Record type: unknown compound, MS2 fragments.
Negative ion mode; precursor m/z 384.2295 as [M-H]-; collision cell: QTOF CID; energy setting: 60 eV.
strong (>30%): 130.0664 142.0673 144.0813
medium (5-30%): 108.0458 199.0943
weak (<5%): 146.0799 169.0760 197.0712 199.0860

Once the [M-H]- adduct is accounted for, M = 384.2295 + 1.0073 = 385.2368 Da.
Taking C22H31N3O3 from the 45 candidates at 10 ppm (+0.6 ppm error, RDBE 9).
Formulas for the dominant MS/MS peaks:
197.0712 C12H9N2O-, loss of C10H21NO2
144.0813 C10H10N-, loss of C12H20N2O3
142.0673 C10H8N-, loss of C12H22N2O3
130.0664 C9H8N-, loss of C13H22N2O3
108.0458 C6H6NO-, loss of C16H24N2O2
Answer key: N-[2-(4-methyl-1H-indol-3-yl)ethyl]-4-[(oxolan-2-yl)methoxy]piperidine-1-carboxamide (C22H31N3O3); SMILES Cc1cccc2[nH]cc(CCNC(=O)N3CCC(OCC4CCCO4)CC3)c12
